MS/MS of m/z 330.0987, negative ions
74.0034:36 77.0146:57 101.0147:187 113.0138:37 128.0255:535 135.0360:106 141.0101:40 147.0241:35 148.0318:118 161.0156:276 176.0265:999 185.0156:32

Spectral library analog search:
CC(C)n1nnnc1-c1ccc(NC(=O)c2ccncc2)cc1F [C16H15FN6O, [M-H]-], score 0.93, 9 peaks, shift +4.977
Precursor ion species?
[M-H]-
Neutral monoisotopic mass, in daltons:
331.1056
Q: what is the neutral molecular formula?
C13H13F4N5O
How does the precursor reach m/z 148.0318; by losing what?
C6H9F3N2O
Equivalents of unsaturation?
8
functional_groups:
amide, benzene ring, trifluoromethyl, aryl fluoride
Which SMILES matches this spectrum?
CC(C)n1nnnc1-c1ccc(NC(=O)CC(F)(F)F)cc1F
MS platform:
Bruker timsTOF Pro 2
CE:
60 eV
CCS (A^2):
172.7
